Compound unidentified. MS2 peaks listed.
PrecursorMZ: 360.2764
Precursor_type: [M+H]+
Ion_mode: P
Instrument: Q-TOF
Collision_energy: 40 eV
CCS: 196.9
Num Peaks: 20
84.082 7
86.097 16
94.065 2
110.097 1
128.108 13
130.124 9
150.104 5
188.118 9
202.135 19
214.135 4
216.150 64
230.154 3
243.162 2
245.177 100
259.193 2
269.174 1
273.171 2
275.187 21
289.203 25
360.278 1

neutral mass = 359.2685
precursor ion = C20H34N5O+
fragments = 289.203 C16H25N4O+; 245.177 C14H21N4+; 216.150 C13H18N3+
neutral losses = C4H9N (pyrrolidine) to 289.203
diagnostic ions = 84.082 = tetrahydropyridinium (piperidine type)
formula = C20H33N5O
rdbe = 7
groups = alcohol, tertiary amine, aniline nitrogen, piperidine, pyrrolidine, pyrimidine
smiles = CN(CC(O)CN1CCC(c2nccc(N3CCCC3)n2)CC1)C1CC1
